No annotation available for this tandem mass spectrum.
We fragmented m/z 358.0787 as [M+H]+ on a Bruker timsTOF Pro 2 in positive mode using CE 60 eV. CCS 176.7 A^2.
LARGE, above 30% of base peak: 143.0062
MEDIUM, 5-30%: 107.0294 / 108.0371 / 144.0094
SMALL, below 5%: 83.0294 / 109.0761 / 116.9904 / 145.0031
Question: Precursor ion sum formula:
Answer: C15H18ClFN3O2S+
Question: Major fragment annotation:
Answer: 143.0062 C7H5ClF+; 108.0371 C7H5F+; 107.0294 C7H4F+
Question: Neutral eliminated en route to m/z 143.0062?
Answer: C8H13N3O2S
Question: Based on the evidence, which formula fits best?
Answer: C15H17ClFN3O2S
Question: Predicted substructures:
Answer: sulfone, tertiary amine, benzene ring, pyrazole, aryl fluoride, aryl chloride
Question: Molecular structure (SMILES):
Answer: Cn1cc(C2CS(=O)(=O)CCN2Cc2c(F)cccc2Cl)cn1
